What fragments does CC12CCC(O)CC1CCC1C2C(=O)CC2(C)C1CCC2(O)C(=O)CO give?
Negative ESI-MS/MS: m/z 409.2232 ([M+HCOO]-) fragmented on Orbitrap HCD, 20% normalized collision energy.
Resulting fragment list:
strong (>30%): 333.2059 [C20H29O4-]
medium (5-30%): 44.9979 331.1902 [C20H27O4-] 363.2163 [C21H31O5-] 409.2219
weak (<5%): 305.2114 [C19H29O3-] 345.2057 [C21H29O4-]
